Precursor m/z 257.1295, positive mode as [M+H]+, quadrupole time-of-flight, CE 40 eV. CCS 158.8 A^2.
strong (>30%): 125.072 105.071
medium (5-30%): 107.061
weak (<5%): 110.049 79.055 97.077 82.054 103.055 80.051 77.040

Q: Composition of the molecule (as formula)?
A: C15H16N2O2
Q: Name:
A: N-(1-methyl-2-oxo-1,2-dihydropyridin-3-yl)-2-(4-methylphenyl)acetamide
Q: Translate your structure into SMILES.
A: Cc1ccc(CC(=O)Nc2cccn(C)c2=O)cc1
